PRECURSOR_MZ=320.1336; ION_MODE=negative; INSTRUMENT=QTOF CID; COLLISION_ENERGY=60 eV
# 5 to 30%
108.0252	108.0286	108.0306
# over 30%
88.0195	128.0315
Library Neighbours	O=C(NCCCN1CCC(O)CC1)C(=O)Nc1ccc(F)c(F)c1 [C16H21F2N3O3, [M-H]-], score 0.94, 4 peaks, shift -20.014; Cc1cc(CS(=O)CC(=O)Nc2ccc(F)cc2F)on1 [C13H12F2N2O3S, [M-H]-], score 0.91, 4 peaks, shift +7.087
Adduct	[M-H]-
Formula	C15H17F2N5O
Precursor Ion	C15H16F2N5O-
Fragments	128.0315 C6H4F2N-; 108.0252 C6H3FN-; 88.0195 C6H2N-
Smiles	C1CCn2nc(CC)nc2C1NC(=O)Nc1cccc(F)c1F
Name	1-(2,3-difluorophenyl)-3-{2-ethyl-5H,6H,7H,8H-[1,2,4]triazolo[1,5-a]pyridin-8-yl}urea
